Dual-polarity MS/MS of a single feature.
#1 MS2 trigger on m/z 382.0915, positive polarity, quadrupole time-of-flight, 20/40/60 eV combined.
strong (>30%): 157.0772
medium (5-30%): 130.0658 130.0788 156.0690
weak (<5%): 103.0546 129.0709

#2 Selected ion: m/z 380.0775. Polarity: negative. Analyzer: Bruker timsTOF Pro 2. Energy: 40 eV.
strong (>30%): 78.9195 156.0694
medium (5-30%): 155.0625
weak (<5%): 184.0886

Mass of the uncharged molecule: 381.0842 from 382.0915 as [M+H]+, 381.0848 from 380.0775 as [M-H]-.
Which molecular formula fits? C20H20BrN3. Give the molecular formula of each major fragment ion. from the [M+H]+ precursor, 157.0772 C10H9N2+; 156.0690 C10H8N2+; 130.0788 C10H10+; 129.0709 C10H9+. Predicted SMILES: Brc1cccc(C2(CNC(c3ccccc3)c3ncc[nH]3)CC2)c1.
